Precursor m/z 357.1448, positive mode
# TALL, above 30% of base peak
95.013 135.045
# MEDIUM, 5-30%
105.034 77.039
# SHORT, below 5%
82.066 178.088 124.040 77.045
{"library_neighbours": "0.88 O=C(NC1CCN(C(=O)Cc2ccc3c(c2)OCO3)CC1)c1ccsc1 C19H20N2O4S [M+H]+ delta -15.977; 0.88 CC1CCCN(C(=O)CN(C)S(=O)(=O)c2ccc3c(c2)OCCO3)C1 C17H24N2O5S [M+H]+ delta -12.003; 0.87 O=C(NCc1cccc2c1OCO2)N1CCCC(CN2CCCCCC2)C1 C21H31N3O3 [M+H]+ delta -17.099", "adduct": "[M+H]+", "neutral_mass": "356.1372", "formula": "C19H20N2O5", "smiles": "O=C(Cc1ccc2c(c1)OCO2)NC1CCN(C(=O)c2ccoc2)CC1", "instrument": "Bruker timsTOF Pro 2", "collision_energy": "60 eV", "ccs": "182.5"}
